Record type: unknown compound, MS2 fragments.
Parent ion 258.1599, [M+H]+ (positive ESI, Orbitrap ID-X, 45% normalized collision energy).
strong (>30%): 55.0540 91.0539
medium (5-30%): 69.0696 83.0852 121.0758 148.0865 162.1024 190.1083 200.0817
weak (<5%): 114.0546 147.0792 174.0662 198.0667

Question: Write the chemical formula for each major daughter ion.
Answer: 162.1024 C9H12N3+, 148.0865 C8H10N3+, 91.0539 C7H7+, 83.0852 C6H11+, 55.0540 C4H7+
Question: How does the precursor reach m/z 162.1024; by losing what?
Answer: C6H8O
Question: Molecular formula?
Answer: C15H19N3O
Question: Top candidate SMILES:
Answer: Cc1cccn2c(NC(=O)C(C)C3CCC3)cnc12
